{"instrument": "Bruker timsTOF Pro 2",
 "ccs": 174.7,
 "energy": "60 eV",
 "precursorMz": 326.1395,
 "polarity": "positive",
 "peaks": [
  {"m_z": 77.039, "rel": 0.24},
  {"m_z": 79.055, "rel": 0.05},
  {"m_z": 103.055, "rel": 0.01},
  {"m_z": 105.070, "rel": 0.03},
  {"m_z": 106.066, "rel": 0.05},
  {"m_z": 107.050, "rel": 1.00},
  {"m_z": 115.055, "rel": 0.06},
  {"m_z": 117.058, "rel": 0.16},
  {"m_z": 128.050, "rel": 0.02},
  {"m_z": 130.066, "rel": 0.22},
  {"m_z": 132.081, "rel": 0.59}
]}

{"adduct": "[M+H]+", "formula": "C19H19NO4", "smiles": "O=C(O)CC1CCN(C(=O)Cc2ccc(O)cc2)c2ccccc21"}
